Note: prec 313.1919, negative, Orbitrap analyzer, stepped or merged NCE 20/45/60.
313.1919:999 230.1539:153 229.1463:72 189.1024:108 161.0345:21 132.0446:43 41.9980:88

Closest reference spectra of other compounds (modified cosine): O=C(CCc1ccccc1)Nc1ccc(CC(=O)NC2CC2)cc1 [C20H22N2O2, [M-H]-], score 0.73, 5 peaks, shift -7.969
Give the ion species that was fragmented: [M-H]-
From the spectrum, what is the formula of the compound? C19H26N2O2
Peak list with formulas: 230.1539 C15H20NO-; 189.1024 C11H13N2O-; 41.9980 CNO-
Which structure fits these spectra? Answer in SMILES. C(C(=O)NC1CC1)c1ccc(NC(=O)CCC2CCCC2)cc1
